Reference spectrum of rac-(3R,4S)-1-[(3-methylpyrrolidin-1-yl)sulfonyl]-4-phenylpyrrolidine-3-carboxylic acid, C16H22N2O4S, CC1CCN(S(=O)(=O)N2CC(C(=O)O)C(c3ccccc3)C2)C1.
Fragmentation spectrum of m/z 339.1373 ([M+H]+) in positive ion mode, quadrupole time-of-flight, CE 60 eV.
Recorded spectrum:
127.0548  100
117.0705  72
115.0548  70
128.0620  57
84.0818  52
91.0547  52
129.0704  42
145.0655  32
144.0815  31
154.0656  19
82.0662  16
135.0271  13
CCS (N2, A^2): 173.8
